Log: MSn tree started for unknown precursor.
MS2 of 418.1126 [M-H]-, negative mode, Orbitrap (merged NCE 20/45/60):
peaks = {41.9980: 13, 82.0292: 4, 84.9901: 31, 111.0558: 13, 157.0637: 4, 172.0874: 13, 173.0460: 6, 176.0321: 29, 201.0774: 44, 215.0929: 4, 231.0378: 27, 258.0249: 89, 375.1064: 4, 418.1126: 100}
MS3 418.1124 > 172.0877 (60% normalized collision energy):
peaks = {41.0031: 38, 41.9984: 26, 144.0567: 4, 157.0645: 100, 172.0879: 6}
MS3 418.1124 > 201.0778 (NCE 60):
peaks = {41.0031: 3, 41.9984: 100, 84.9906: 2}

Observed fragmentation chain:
C19H15F3N5O3- -(C9H6F3NO2)-> C10H9N4O-
- what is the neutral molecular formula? C19H16F3N5O3
- Annotation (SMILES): O=C(Cn1nc(-c2cccnc2)n(C2CC2)c1=O)Nc1ccc(OC(F)(F)F)cc1
